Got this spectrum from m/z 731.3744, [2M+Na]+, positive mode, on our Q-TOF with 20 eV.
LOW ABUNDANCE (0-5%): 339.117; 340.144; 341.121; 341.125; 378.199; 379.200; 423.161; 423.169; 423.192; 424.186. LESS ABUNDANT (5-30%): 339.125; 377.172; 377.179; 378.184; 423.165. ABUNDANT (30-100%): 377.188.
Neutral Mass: 354.1943
Formula: C21H26N2O3
